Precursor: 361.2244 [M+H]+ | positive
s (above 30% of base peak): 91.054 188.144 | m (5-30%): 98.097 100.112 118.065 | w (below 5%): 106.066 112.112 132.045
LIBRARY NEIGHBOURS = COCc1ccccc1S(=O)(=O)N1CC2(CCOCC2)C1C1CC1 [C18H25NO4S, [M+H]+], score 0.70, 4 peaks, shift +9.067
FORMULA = C19H28N4O3
FRAGMENTS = 188.144 C13H18N+, 132.045 C8H6NO+, 118.065 C8H8N+, 112.112 C7H14N+, 100.112 C6H14N+, 98.097 C6H12N+, 91.054 C7H7+
SMILES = O=C(NCC)NC(=O)CNC(C(=O)N1CCC(C)CC1)c1ccccc1
INSTRUMENT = Bruker timsTOF Pro 2
COLLISION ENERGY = 60 eV
CCS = 192.1
